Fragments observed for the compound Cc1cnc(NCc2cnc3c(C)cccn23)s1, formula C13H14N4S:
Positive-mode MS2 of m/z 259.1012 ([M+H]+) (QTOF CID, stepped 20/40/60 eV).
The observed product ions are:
92.050	7
93.058	9
118.065	3
119.065	3
131.061	2	C8H7N2+
133.076	4	C8H9N2+
144.068	3	C9H8N2+
145.076	100	C9H9N2+
146.084	44	C9H10N2+
151.033	4
259.101	13	C13H15N4S+
Ion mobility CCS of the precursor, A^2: 158.8
